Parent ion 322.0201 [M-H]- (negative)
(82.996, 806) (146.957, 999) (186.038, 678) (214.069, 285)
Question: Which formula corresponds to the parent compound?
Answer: C14H13NO4S2
Question: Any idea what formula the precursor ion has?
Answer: C14H12NO4S2-
Question: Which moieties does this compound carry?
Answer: carboxylic acid, aniline nitrogen, sulfonamide, benzene ring, thiophene
Question: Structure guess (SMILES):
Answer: O=C(O)c1sccc1S(=O)(=O)N1CCCc2ccccc21
Question: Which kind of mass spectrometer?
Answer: Orbitrap ID-X
Question: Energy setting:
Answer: merged NCE 20/30/60
